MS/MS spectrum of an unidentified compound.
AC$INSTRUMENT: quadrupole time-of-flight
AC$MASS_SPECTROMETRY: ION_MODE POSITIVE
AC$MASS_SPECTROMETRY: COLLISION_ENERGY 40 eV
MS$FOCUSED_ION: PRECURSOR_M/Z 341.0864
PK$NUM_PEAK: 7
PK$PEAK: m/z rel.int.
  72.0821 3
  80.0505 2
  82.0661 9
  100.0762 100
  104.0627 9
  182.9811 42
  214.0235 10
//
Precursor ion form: [M+H]+
Proposed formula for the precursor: C15H22BrN2O2+
Annotate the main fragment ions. 214.0235 C9H13BrN+; 182.9811 C8H8Br+; 104.0627 C8H8+; 100.0762 C5H10NO+; 82.0661 C5H8N+; 72.0821 C4H10N+
The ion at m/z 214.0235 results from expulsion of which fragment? C6H9NO2
Top-ranked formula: C15H21BrN2O2
Elucidated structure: Brc1ccc(CCN(C)C(=O)C2NCCOC2C)cc1
